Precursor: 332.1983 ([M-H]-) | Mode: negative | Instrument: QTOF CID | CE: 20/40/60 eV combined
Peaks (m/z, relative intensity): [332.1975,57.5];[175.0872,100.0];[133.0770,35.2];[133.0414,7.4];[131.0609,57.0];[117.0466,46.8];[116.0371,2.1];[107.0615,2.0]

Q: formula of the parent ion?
C18H26N3O3-
Formula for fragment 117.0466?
C7H5N2-
From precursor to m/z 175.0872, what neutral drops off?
C8H15NO2
Which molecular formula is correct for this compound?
C18H27N3O3
Sum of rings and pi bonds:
7
Q: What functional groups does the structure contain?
amide; lactam; alcohol; tertiary amine; benzene ring
Structure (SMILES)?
CCCCN(CCO)CC(=O)N1c2ccccc2NC(=O)CC1C
Name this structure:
5-{2-[butyl(2-hydroxyethyl)amino]acetyl}-4-methyl-2,3,4,5-tetrahydro-1H-1,5-benzodiazepin-2-one
